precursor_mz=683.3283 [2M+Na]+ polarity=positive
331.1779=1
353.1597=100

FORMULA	C17H22N4O3
INSTRUMENT	Bruker timsTOF Pro 2
COLLISION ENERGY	20/40/60 eV combined
CCS	250.8
